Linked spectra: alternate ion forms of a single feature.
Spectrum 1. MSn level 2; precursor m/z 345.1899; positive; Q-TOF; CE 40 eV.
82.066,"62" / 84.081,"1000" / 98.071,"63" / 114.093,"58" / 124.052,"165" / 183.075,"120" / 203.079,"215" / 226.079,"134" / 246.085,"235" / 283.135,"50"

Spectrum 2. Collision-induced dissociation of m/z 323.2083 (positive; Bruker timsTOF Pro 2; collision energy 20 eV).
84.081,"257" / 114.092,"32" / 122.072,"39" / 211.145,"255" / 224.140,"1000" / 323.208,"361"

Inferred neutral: 322.2007 from 345.1899 as [M+Na]+; 322.2010 from 323.2083 as [M+H]+
Which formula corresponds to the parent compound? C16H26N4O3. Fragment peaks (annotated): from the [M+Na]+ precursor, 124.052 C5H6N3O+; 114.093 C6H12NO+; 98.071 C4H8N3+; 84.081 C5H10N+; 82.066 C5H8N+. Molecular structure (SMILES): CCCc1nc(CN2CC(OC)CC2C(=O)N2CCCC2)no1.
